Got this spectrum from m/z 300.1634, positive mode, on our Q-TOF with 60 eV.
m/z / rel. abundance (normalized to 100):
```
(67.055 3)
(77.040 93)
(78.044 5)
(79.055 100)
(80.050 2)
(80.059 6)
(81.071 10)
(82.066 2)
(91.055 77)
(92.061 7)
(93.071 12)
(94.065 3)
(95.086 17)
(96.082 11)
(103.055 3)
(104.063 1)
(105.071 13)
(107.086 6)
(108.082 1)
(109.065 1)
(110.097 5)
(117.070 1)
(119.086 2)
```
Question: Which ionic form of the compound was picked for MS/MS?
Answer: [M+H]+
Question: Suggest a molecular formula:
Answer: C15H25NO3S
Question: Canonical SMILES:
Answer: CC1=C(C)CN(S(=O)(=O)CC2CCC3(CCC3)O2)CC1
